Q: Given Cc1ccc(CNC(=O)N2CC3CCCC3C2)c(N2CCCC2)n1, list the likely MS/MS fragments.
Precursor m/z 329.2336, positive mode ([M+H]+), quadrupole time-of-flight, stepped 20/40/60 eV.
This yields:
175.1237:100[C11H15N2+] 163.1238:65[C10H15N2+] 218.1292:39[C12H16N3O+] 106.0658:32[C7H8N+] 329.2336:22[C19H29N4O+] 138.0922:13[C8H12NO+] 95.0862:13[C7H11+] 79.0544:8[C6H7+] 77.0389:8[C6H5+] 161.1073:7[C10H13N2+] 121.0767:5[C7H9N2+] 173.1076:4[C11H13N2+]
